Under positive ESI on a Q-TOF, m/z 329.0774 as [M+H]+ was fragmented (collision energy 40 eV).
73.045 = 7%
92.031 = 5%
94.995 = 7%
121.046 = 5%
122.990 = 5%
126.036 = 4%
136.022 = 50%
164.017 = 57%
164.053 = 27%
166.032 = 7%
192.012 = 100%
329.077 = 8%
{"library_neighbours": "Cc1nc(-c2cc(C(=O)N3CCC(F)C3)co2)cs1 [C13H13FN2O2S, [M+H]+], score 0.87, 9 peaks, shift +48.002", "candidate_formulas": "C14H14F2N2O3S (+2.5 ppm), C19H11F3O2 (-3.0 ppm), C11H14Cl2N8 (-5.3 ppm), C11H18F2N2O3S2 (-7.8 ppm); 95 CHNOPSFCl formulas within 10 ppm", "formula": "C14H14F2N2O3S", "groups": "amide, alcohol, pyrrolidine, furan, thiazole", "smiles": "c1(-c2csc(C)n2)cc(C(=O)N2CCC(O)(C(F)F)C2)co1"}
